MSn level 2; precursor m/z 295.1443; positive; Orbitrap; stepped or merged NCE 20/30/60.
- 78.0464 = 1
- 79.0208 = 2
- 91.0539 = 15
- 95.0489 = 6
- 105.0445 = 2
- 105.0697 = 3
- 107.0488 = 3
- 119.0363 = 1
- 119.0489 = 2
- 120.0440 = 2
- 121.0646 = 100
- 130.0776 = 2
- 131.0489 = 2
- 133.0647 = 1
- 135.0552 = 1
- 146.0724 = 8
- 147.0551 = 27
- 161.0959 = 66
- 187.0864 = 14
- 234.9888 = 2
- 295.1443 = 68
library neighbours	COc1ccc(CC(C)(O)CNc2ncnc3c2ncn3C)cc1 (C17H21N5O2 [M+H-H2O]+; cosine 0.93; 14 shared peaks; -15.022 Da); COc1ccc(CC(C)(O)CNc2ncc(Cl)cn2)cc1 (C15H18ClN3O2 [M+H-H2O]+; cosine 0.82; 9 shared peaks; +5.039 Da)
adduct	[M+H-H2O]+
neutral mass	312.1474
formula	C18H20N2O3
diagnostic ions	121.0646 = methoxybenzyl, 107.0488 = hydroxybenzyl, 91.0539 = benzyl/tropylium
groups	alcohol, methoxy, benzene ring
smiles	c1cc(OC)ccc1CC(C)(O)CNc1nc2ccccc2o1
